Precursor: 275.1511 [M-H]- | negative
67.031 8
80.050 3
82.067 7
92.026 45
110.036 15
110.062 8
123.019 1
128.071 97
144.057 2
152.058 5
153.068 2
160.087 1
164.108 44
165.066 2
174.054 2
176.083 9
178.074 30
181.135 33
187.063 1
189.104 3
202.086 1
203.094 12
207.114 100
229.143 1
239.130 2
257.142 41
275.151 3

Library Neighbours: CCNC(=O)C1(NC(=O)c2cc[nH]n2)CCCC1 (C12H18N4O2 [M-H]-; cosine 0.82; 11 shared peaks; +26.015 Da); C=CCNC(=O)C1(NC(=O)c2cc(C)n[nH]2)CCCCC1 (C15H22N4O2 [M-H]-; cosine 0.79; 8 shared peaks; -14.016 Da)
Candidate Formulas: C14H20N4O2 (-0.9 ppm), C9H21ClN8 (+2.2 ppm), C9H20F4N4O (+3.8 ppm), C12H25N2O3P (-6.9 ppm); 11 CHNOPSFCl formulas within 10 ppm
Formula: C14H20N4O2
Precursor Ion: C14H19N4O2-
Fragments: 207.114 C11H15N2O2-; 164.108 C10H14NO-; 92.026 C4H2N3-
Groups: amide; pyrazole
Smiles: O=C(NC1(C(=O)NCC2CC2)CCCC1)c1cc[nH]n1
Instrument: Bruker timsTOF Pro 2
Collision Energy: 40 eV
Ccs: 168.3
